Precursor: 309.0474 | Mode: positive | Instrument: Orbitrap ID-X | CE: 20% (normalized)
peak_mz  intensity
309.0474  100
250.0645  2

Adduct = [M+H]+
Candidate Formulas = C12H12N4O2S2 (-0.1 ppm), C13H18Cl2O2S (-1.1 ppm), C14H10ClF5 (+3.3 ppm), C11H16O6S2 (+4.2 ppm); 46 CHNOPSFCl formulas within 5 ppm
Formula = C12H12N4O2S2
Rdbe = 9
Smiles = CCCc1nnc(NC2=NS(=O)(=O)c3ccccc32)s1
